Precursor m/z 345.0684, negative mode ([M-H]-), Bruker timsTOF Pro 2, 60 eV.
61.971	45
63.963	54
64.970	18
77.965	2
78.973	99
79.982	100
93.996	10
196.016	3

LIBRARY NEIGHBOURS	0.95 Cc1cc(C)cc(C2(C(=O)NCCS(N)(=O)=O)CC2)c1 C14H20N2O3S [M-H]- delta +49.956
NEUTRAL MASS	346.0754
FORMULA	C14H19ClN2O4S
RDBE	6
NAME	[1-(4-chloro-2-methoxybenzoyl)piperidin-3-yl]methanesulfonamide
SMILES	COc1cc(Cl)ccc1C(=O)N1CCCC(CS(N)(=O)=O)C1
